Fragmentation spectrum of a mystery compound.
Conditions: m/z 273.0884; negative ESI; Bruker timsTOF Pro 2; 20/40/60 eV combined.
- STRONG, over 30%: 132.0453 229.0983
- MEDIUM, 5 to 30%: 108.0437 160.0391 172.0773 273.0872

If [M-H]- is correct, the neutral compound is 273.0884 + 1.0073 = 274.0957 Da.
How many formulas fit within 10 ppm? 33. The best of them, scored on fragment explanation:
C14H14N2O4 +1.2 ppm, 100%
C9H15ClN6O2 +4.3 ppm, 100%
C8H15N6O3P +4.9 ppm, 100%
Result: C14H14N2O4 (+1.2 ppm, RDBE 9). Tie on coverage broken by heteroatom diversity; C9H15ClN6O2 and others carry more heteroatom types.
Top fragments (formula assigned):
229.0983 C13H13N2O2-, loss of carbon dioxide (CO2)
160.0391 C9H6NO2-, loss of C5H7NO2
132.0453 C8H6NO-, loss of C6H7NO3
108.0437 C6H6NO-, loss of C8H7NO3
Fragments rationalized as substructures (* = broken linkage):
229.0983 *C1CCCN1C(=O)c1cc2nc(C)ccc2o1
160.0391 *C(=O)c1cc2nc(C)ccc2o1
132.0453 *c1cc2nc(C)ccc2o1
Spectrum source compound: C1CCN(C(=O)c2cc3nc(C)ccc3o2)C1C(=O)O, C14H14N2O4.
